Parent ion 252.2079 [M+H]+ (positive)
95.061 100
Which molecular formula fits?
C14H25N3O
Fragment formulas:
95.061 C5H7N2+
Compound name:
{[(2S,3R)-2-tert-butyloxolan-3-yl]methyl}[(3-methyl-1H-pyrazol-4-yl)methyl]amine
Annotation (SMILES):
Cc1n[nH]cc1CNCC1CCOC1C(C)(C)C
Instrument:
Bruker timsTOF Pro 2
Which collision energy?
40 eV
CCS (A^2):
162.5
